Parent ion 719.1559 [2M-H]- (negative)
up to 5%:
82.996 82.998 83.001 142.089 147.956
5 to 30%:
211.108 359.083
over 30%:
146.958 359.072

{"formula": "C14H20N2O5S2", "smiles": "CN(CC(=O)NC1(C(=O)O)CCCCC1)S(=O)(=O)c1cccs1", "instrument": "Bruker timsTOF Pro 2", "collision_energy": "40 eV", "ccs": "248.2"}
